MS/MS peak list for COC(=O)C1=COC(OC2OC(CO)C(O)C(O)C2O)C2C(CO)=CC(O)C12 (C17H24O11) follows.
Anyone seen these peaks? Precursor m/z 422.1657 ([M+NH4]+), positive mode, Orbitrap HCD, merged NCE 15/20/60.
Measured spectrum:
productMz = [225.0762,207.0655,193.0498,189.0548,175.0393,147.0440,119.0489,91.0540]
RelativeIntensity = [100,53,12,10,13,34,41,26]
ann = ["C11H13O5+","C11H11O4+","C10H9O4+","C11H9O3+","C10H7O3+","C9H7O2+","C8H7O+","C7H7+"]
